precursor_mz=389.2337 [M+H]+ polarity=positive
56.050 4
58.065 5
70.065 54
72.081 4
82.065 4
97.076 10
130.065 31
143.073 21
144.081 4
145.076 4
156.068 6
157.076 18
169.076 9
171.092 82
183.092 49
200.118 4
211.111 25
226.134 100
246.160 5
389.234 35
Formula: C24H28N4O. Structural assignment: Cc1cc(C)c(NC(=O)CN2CCN(c3ccnc4ccccc34)CC2)c(C)c1. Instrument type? Orbitrap ID-X. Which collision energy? NCE 45.
